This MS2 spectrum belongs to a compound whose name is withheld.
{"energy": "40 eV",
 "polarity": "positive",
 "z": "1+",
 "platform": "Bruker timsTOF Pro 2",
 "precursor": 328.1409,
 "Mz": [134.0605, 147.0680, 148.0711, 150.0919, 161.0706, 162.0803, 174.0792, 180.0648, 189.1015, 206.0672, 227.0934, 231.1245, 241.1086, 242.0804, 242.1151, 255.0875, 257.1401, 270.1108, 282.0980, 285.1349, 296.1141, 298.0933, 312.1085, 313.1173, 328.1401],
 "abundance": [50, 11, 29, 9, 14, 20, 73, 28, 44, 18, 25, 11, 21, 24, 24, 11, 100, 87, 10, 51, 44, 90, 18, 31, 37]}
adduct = [M+H]+
formula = C16H17N5O3
name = 8-(2-methoxy-5-methylphenyl)-1-methyl-1H,2H,3H,4H,6H,7H,8H-imidazo[1,2-g]purine-2,4-dione
smiles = c12nc3c(c(=O)[nH]c(=O)n3C)n1CCN2c1cc(C)ccc1OC
